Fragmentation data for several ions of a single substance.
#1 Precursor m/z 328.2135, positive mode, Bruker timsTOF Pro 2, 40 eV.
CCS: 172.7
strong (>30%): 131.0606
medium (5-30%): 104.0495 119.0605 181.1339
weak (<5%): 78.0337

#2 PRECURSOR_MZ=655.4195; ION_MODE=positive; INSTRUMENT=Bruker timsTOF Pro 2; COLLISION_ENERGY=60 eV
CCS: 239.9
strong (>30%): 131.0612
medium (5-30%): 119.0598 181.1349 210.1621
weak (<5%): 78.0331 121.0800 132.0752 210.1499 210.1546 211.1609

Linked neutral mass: 327.2062 from 328.2135 as [M+H]+, 327.2061 from 655.4195 as [2M+H]+
- Which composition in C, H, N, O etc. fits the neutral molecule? C18H25N5O
- Top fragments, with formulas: from the [2M+H]+ precursor, 210.1621 C11H20N3O+; 181.1349 C10H17N2O+; 131.0612 C8H7N2+; 119.0598 C7H7N2+
- Translate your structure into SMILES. CN1CCCC2(CCN(C(=O)NCc3cnn4ccccc34)C2)C1
